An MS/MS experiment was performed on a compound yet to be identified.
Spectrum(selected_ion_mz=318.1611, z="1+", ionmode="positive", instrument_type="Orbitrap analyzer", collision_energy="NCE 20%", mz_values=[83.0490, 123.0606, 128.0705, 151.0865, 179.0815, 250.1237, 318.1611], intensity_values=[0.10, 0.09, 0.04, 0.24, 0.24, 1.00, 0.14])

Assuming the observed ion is [M+H]+, M is 318.1611 - 1.0073 = 317.1538 Da.
A 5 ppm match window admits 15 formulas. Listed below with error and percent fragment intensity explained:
C17H20FN3O2 -0.4 ppm, 100%
C8H22F2N7O2P -0.8 ppm, 81%
C10H20FN9S -2.6 ppm, 78%
With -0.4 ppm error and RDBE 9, C17H20FN3O2 fits the fragments better than the alternatives.
Product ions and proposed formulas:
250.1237 C14H17FNO2+, loss of C3H4N2
179.0815 C9H11N2O2+, loss of C8H10FN
151.0865 C8H11N2O+, loss of C9H10FNO
128.0705 C6H10NO2+, loss of C11H11FN2
123.0606 C8H8F+, loss of C9H13N3O2
83.0490 C5H7O+, loss of C12H14FN3O
Pieces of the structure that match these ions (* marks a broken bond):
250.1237 *CC1CCOC1C(=O)NCc1ccc(C)c(F)c1
179.0815 *C(=O)C1OCCC1Cn1cccn1
151.0865 *C1OCCC1Cn1cccn1
123.0606 *Cc1ccc(C)c(F)c1
Structure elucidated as Cc1ccc(CNC(=O)C2OCCC2Cn2cccn2)cc1F; its formula is C17H20FN3O2.
